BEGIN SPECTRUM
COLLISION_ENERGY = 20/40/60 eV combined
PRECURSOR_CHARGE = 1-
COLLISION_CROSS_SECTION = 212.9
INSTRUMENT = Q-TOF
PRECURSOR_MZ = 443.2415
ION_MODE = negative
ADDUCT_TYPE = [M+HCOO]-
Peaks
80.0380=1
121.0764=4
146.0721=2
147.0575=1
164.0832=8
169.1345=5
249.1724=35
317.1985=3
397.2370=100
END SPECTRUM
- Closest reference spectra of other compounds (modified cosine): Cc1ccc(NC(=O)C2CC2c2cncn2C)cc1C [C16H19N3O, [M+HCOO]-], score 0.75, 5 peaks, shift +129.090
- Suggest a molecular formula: C21H30N6O2
- Ring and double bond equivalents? 10
- What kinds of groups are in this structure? amide; imidazole
- What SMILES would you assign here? CC(C)C(CNC(=O)C1CCn2cncc2C1)NC(=O)C1CCn2cncc2C1
